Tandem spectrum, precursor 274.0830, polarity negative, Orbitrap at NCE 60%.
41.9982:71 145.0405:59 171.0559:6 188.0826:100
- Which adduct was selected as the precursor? [M-H]-
- Which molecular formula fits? C13H13N3O4
- Report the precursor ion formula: C13H12N3O4-
- Key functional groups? carboxylic acid, amide, benzene ring, pyrimidine
- Deduced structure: O=c1nc(C(C)NC(=O)CC(=O)O)[nH]c2ccccc12
